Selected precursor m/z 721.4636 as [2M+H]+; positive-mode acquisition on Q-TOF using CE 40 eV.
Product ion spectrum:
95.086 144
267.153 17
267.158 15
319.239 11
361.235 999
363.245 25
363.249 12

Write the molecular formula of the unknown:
C18H28N6O2
Rings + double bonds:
8
Elucidated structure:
C1CN(C(=O)NC(C2CC2)C2CC2)CC1N(C)Cc1cc(=O)[nH]c(N)n1
